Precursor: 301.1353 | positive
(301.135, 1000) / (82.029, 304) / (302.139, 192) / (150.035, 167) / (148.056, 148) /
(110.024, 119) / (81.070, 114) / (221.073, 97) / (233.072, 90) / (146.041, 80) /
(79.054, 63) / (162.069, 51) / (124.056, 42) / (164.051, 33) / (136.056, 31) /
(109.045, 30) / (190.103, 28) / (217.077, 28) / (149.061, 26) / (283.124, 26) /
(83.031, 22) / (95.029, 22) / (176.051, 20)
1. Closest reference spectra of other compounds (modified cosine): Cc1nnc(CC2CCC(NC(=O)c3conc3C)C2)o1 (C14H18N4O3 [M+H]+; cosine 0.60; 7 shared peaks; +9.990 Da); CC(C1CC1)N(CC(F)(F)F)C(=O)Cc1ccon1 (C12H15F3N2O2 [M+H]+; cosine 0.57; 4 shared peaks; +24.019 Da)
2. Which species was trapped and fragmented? [M+H]+
3. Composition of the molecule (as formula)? C17H17FN2O2
4. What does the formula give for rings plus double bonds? 10
5. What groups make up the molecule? amide, benzene ring, aryl fluoride
6. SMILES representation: Cc1cc(C(=O)N2CC3(CCCC3)c3c(F)cccc32)on1
7. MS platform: Bruker timsTOF Pro 2
8. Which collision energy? 20/40/60 eV combined
9. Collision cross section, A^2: 167.9
